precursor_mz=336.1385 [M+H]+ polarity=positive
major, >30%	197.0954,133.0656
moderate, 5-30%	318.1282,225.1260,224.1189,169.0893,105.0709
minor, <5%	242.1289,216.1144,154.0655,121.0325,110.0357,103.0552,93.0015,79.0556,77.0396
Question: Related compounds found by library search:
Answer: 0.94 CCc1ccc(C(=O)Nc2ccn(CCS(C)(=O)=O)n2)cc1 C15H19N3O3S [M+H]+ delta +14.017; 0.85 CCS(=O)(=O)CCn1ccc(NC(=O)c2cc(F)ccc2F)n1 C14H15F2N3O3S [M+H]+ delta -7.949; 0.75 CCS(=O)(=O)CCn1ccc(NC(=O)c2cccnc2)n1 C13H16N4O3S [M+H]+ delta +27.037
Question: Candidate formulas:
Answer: C16H21N3O3S (+2.6 ppm), C8H17F4N7O3 (-5.0 ppm), C18H22ClNO3 (+7.2 ppm); 59 CHNOPSFCl formulas within 10 ppm
Question: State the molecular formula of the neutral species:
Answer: C16H21N3O3S
Question: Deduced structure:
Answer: CCc1ccc(C(=O)Nc2ccn(CCS(=O)(=O)CC)n2)cc1
Question: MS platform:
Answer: Bruker timsTOF Pro 2
Question: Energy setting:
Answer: 40 eV
Question: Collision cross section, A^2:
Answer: 183.5
